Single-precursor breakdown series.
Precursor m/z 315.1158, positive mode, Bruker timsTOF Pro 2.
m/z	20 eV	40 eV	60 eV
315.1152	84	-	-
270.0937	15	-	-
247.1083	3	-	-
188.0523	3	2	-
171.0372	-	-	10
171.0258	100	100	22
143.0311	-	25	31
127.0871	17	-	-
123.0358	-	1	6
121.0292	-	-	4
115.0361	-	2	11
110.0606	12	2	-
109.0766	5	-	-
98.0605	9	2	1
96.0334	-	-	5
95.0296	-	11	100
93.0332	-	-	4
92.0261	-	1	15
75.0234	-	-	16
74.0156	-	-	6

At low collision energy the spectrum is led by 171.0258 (C8H5F2O2+); at high energy, 95.0296 (C6H4F+) takes over.
Precursor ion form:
[M+H]+
What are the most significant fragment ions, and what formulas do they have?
270.0937 C13H14F2NO3+; 171.0258 C8H5F2O2+; 143.0311 C7H5F2O+; 127.0871 C6H11N2O+; 115.0361 C6H5F2+; 95.0296 C6H4F+; 92.0261 C6H4O+; 75.0234 C6H3+
What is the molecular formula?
C14H16F2N2O4
Any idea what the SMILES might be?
NC(=O)C1(O)CCN(C(=O)c2cccc(OC(F)F)c2)CC1
